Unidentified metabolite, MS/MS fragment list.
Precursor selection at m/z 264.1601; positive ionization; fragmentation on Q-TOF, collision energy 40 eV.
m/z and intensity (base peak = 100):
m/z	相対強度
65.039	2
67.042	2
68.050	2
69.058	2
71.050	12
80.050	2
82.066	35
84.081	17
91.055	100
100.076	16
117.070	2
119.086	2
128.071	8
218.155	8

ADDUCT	[M+H]+
FORMULA	C15H21NO3
SMILES	O=C(O)CN1CCC(OCCCc2ccccc2)C1
